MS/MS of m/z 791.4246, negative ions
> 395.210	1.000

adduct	[2M-H]-
formula	C22H28N4O3
instrument	Bruker timsTOF Pro 2
collision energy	20 eV
ccs	278.5
